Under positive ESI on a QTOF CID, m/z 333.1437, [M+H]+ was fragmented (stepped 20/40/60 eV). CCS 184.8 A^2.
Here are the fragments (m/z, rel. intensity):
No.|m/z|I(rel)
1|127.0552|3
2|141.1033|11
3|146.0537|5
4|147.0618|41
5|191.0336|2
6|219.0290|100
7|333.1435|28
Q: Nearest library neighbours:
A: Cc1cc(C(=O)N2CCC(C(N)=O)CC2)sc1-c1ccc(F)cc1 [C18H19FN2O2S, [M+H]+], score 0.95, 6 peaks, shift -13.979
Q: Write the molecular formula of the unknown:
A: C18H21FN2OS
Q: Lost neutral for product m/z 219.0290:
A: C6H14N2
Q: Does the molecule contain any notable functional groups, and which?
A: amide; secondary amine; benzene ring; pyrrolidine; thiophene; aryl fluoride
Q: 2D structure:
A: CNCC1CCN(C(=O)c2cc(C)c(-c3ccc(F)cc3)s2)C1
